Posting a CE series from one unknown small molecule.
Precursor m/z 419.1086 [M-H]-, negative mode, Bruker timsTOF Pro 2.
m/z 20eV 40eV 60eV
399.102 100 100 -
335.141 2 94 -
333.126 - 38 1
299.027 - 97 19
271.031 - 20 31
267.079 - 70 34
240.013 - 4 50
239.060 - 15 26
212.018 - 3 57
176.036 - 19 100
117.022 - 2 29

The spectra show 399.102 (C20H19N2O5S-) as the strongest signal at low energy, with 176.036 (C9H6NO3-) taking its place at high energy.
fragments	399.102 C20H19N2O5S-, 176.036 C9H6NO3-, 117.022 C7H3NO-
formula	C20H21FN2O5S
smiles	c1(C(=O)Nc2cc(C(=O)OC)ccc2F)cccc(S(=O)(=O)NC2CCCC2)c1
